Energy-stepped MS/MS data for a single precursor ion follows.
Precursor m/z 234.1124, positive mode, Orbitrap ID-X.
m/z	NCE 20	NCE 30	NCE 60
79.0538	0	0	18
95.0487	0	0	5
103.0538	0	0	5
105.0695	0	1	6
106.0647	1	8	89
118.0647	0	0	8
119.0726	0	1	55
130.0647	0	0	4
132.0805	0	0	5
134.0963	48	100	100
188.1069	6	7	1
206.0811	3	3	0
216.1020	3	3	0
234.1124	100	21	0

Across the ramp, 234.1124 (C13H16NO3+) is the base peak at the low end and 134.0963 (C9H12N+) at the high end.
- Which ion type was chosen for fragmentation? [M+H]+
- Peak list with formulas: 134.0963 C9H12N+, 119.0726 C8H9N+, 106.0647 C7H8N+, 79.0538 C6H7+
- Formula: C13H15NO3
- Give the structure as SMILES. CCc1ccccc1N1CC(C(=O)O)CC1=O
